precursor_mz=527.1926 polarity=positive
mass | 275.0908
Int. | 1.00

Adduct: [2M+Na]+
Formula: C14H12N4O
Fragments: 275.0908 C14H12N4NaO+
Instrument: Bruker timsTOF Pro 2
Collision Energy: 40 eV
Ccs: 236.9
